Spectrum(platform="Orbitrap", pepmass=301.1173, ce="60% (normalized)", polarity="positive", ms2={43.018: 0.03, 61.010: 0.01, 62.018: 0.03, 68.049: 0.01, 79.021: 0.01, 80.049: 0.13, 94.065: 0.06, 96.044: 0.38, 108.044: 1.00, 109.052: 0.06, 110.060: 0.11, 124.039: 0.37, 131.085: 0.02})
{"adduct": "[M+H]+", "formula": "C16H16N2O4", "name": "N-(4-(4-Acetamido-2-hydroxyphenoxy)phenyl)acetamide", "smiles": "CC(=O)Nc1ccc(Oc2ccc(NC(C)=O)cc2O)cc1"}
